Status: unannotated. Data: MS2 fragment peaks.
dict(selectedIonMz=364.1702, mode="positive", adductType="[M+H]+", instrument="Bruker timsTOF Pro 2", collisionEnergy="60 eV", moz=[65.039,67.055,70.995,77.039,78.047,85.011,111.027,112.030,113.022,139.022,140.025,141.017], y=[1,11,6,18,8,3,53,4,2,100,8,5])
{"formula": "C18H25N3O3S", "smiles": "Cc1cc(C(=O)NC(c2nc(C(C)C)no2)C2CCOCC2)c(C)s1", "name": "2,5-dimethyl-N-[(oxan-4-yl)[3-(propan-2-yl)-1,2,4-oxadiazol-5-yl]methyl]thiophene-3-carboxamide"}
